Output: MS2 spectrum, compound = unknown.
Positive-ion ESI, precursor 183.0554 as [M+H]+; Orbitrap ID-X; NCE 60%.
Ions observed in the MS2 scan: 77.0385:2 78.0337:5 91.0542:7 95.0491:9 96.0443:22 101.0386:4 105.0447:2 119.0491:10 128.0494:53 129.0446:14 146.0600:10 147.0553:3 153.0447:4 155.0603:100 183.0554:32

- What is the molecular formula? C11H6N2O
- Proposed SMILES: C1(=O)c2ncccc2-c2cccnc21
- Name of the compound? 1,8-Diazafluoren-9-one
